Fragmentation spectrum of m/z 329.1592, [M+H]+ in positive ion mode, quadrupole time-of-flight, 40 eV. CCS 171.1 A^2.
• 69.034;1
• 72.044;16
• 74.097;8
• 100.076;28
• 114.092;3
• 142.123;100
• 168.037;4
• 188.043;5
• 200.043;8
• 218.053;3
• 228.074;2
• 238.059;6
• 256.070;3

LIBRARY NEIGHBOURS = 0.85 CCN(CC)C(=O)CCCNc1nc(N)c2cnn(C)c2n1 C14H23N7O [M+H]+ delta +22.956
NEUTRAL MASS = 328.1511
FORMULA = C15H19F3N4O
FRAGMENTS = 142.123 C8H16NO+, 100.076 C5H10NO+, 72.044 C3H6NO+
SMILES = CCN(CC)C(=O)CCCNc1nc(C(F)(F)F)ccc1C#N
